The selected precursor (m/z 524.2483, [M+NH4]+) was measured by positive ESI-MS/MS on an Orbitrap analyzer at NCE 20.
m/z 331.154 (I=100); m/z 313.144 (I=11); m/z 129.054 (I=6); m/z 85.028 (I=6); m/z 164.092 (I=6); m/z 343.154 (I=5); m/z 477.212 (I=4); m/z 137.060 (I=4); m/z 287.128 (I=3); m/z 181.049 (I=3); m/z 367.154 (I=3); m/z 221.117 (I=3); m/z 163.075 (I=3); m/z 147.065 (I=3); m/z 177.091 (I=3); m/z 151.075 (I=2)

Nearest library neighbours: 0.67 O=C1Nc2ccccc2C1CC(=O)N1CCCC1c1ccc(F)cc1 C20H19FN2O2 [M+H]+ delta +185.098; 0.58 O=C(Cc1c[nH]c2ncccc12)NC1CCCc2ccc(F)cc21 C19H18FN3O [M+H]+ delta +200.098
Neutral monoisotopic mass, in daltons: 506.2152
Formula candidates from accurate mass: C22H34Cl2F2N6O (+1.1 ppm), C26H34O10 (-1.4 ppm), C17H37Cl2FN8O2S (+4.6 ppm); 159 CHNOPSFCl formulas within 5 ppm
Predicted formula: C26H34O10
Fragment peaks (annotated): 343.154 C20H23O5+; 331.154 C19H23O5+; 313.144 C19H21O4+; 129.054 C6H9O3+; 85.028 C4H5O2+
How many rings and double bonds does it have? 10
Chemical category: Phenylpropanoids and polyketides / 2-arylbenzofuran flavonoids
Substructure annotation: alcohol; methoxy; glycoside; benzene ring
Exam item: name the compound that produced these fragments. Icariside E4
Candidate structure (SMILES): COc1cc(C2Oc3c(OC)cc(CCCO)cc3C2CO)ccc1OC1OC(C)C(O)C(O)C1O
Occurs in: Acer truncatum, Acer saccharum
